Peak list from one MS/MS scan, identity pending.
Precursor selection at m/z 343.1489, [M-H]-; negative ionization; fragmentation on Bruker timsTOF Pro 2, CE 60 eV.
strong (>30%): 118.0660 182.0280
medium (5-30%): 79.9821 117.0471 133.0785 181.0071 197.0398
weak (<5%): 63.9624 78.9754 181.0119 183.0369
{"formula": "C19H24N2O2S", "smiles": "CC(c1cccc(S(N)(=O)=O)c1)N(C)Cc1ccccc1C1CC1"}
